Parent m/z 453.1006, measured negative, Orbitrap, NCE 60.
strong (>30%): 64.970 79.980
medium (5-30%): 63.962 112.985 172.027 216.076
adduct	[M+Cl]-
neutral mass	418.1311
formula	C19H22N4O5S
fragments	63.962 O2S-
smiles	COc1ccccc1CNS(=O)(=O)c1cc(-c2[nH]ncc2C(=O)N(C)C)oc1C
name	5-(4-{[(2-METHOXYPHENYL)METHYL]SULFAMOYL}-5-METHYLFURAN-2-YL)-N,N-DIMETHYL-1H-PYRAZOLE-4-CARBOXAMIDE
